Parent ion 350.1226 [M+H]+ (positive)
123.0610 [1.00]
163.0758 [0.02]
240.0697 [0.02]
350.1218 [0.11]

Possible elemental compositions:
C18H20FNO3S (+1.5 ppm), C11H21F2NO9 (-8.9 ppm), C8H24ClN7O2S2 (+9.1 ppm); 81 CHNOPSFCl formulas within 10 ppm
Give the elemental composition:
C18H20FNO3S
Elemental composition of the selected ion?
C18H21FNO3S+
What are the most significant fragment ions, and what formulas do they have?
123.0610 C8H8F+
DBE:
9
Write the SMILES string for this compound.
CCS(=O)(=O)c1cccc(CC(=O)NCc2ccc(C)c(F)c2)c1
Exam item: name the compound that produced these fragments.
2-[3-(ethanesulfonyl)phenyl]-N-[(3-fluoro-4-methylphenyl)methyl]acetamide
Which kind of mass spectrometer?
Bruker timsTOF Pro 2
Energy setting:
20 eV
Collision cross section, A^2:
185.6
